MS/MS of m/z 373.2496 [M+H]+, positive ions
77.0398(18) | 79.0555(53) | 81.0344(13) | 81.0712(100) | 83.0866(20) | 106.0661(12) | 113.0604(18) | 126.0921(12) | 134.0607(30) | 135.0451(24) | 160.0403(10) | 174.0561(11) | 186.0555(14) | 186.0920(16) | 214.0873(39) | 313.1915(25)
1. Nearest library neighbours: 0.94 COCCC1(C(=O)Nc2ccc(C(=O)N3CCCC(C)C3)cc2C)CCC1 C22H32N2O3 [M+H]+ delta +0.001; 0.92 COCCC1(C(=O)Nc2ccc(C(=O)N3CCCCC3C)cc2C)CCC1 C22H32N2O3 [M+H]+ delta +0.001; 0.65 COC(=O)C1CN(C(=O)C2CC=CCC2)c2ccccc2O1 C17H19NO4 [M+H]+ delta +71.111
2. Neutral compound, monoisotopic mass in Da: 372.2413
3. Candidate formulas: C15H32N8OS (+0.9 ppm), C22H32N2O3 (+2.8 ppm), C18H36F3O2P (+4.9 ppm), C18H28N8O (+10.0 ppm); 29 CHNOPSFCl formulas within 10 ppm
4. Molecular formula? C22H32N2O3
5. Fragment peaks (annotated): 214.0873 C13H12NO2+, 81.0712 C6H9+, 79.0555 C6H7+
6. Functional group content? amide; methoxy; benzene ring; piperidine
7. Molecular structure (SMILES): COCCC1(C(=O)Nc2ccc(C(=O)N3CCC(C)CC3)cc2C)CCC1
8. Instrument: Bruker timsTOF Pro 2
9. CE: 60 eV
10. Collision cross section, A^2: 201.2
